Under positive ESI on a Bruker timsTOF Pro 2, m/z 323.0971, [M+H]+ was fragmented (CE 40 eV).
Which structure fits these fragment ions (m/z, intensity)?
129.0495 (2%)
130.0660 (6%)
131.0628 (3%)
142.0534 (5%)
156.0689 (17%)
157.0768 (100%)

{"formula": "C17H14N4OS", "smiles": "Cc1nc2ccccc2nc1Cn1cnc2c(C)csc2c1=O"}
